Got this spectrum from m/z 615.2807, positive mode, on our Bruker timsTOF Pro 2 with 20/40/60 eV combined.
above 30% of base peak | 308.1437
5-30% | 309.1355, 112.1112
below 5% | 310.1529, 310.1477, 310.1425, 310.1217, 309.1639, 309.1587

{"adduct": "[2M+H]+", "formula": "C15H21N3O2S", "fragments": "112.1112 C7H14N+", "rdbe": "7", "groups": "tertiary amine; nitrile; sulfonamide; benzene ring; piperidine", "smiles": "CN1CCC(CN(C)S(=O)(=O)c2cccc(C#N)c2)CC1"}
